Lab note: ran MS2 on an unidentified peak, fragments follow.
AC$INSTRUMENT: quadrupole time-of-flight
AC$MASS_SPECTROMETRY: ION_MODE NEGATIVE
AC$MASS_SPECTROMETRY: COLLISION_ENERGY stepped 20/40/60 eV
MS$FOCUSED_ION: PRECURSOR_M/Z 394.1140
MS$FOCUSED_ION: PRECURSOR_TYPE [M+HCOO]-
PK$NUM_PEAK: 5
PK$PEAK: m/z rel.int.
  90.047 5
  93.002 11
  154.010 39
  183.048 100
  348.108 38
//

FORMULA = C18H20FNO3S
SMILES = CCS(=O)(=O)c1cccc(CC(=O)NCc2ccc(C)c(F)c2)c1
